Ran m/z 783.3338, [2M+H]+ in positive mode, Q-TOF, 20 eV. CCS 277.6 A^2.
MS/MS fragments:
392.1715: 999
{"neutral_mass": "391.1644", "formula": "C21H21N5O3", "fragments": "392.1715 C21H22N5O3+"}
